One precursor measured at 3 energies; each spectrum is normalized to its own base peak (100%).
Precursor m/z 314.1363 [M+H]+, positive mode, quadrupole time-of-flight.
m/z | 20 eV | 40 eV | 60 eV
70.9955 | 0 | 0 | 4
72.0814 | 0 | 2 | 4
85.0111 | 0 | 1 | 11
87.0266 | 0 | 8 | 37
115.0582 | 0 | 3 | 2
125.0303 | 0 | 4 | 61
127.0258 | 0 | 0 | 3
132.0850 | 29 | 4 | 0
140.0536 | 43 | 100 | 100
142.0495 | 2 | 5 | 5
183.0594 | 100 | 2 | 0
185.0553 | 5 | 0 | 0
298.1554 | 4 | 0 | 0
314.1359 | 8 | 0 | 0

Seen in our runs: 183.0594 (C8H11N2OS+) tops the low-energy scan, 140.0536 (C7H10NS+) tops the high-energy scan.
For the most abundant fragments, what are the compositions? 183.0594 C8H11N2OS+; 140.0536 C7H10NS+; 132.0850 C6H14NS+; 125.0303 C6H7NS+; 87.0266 C4H7S+; 85.0111 C4H5S+. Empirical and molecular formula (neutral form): C14H23N3OS2. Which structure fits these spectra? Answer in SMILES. CCc1cnc(C(C)NC(=O)N2CCSC(C)(C)C2)s1. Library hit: N-[1-(5-ethyl-1,3-thiazol-2-yl)ethyl]-2,2-dimethylthiomorpholine-4-carboxamide.
